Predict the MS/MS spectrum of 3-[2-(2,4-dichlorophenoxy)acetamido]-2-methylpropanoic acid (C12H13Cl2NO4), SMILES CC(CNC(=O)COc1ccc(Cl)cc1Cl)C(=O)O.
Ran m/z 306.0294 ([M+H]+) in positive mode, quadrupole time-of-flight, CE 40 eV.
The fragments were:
68.050 192 C4H6N+
98.062 93 C5H8NO+
99.068 195 C5H9NO+
111.001 324 C6H4Cl+
126.055 885 C6H8NO2+
141.011 192 C7H6ClO+
174.971 999 C7H5Cl2O+
225.054 270 C11H12ClNO2+
CCS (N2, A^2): 165.7
